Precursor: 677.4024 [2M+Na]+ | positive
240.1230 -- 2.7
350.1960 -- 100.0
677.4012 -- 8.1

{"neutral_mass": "327.2059", "formula": "C18H25N5O", "groups": "tertiary amine; pyridine; piperazine", "smiles": "CN1CCN(c2ccc(-c3noc(CCC4(C)CC4)n3)nc2)CC1", "instrument": "Bruker timsTOF Pro 2", "collision_energy": "20/40/60 eV combined", "ccs": "273.7"}
